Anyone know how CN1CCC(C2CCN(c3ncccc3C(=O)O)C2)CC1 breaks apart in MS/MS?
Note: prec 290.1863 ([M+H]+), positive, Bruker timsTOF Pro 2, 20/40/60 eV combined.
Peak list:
ProductMz|int %
78.034|5
96.081|11
107.060|14
133.040|8
152.143|16
246.197|10
290.187|100
CCS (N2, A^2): 168.8
